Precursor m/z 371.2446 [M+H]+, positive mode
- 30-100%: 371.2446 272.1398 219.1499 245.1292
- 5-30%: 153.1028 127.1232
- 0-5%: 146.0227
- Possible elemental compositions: C13H32ClFN8O (+0.4 ppm), C21H30N4O2 (+1.2 ppm), C18H34ClF3N2 (+2.9 ppm), C18H36F2O3S (+5.4 ppm), C16H36FN2O4P (-6.3 ppm); 36 CHNOPSFCl formulas within 10 ppm
- So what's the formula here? C21H30N4O2
- The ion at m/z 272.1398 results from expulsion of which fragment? C6H13N
- Identify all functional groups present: amide, secondary amine, urea, benzene ring, piperidine, pyrrolidine
- Compound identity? rac-(3aR,7aR)-N-[4-(2-methylpiperidine-1-carbonyl)phenyl]-octahydro-1H-pyrrolo[3,4-c]pyridine-2-carboxamide
- SMILES: C1(C)CCCCN1C(=O)c1ccc(NC(=O)N2CC3CCNCC3C2)cc1
- Instrument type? Bruker timsTOF Pro 2
- CE: 20 eV
- CCS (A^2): 188.8
